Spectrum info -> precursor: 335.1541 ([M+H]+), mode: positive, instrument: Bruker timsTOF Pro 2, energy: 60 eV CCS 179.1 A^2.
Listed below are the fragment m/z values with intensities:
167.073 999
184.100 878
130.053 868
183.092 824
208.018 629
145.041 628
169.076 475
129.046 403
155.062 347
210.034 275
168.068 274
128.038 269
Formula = C16H22N4O2S
Smiles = N#Cc1cc(S(N)(=O)=O)ccc1N1CCC(N2CCCC2)CC1
Name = 3-cyano-4-[4-(pyrrolidin-1-yl)piperidin-1-yl]benzene-1-sulfonamide
